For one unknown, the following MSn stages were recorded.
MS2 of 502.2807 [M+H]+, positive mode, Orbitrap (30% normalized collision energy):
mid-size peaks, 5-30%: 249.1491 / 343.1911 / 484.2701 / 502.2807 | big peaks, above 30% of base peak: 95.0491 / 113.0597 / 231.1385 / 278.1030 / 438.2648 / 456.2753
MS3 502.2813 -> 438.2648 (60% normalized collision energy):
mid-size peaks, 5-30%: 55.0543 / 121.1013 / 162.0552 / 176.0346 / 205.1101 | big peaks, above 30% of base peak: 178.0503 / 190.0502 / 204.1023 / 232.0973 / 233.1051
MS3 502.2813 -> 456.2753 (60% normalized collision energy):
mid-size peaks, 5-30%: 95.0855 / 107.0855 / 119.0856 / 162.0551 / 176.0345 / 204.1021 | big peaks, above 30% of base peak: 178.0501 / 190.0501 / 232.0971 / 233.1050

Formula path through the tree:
C28H40NO7+ -(CH4O3)-> C27H36NO4+
C28H40NO7+ -(CH2O2)-> C27H38NO5+
Determine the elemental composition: C28H39NO7. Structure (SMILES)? C1(C)(C)C(O)C(O)CC2(C)C1CCC(C)C21Cc2c(O)cc3c(c2O1)CN(C(C(=O)O)C(C)C)C3=O. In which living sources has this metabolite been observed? Stachybotrys chartarum.
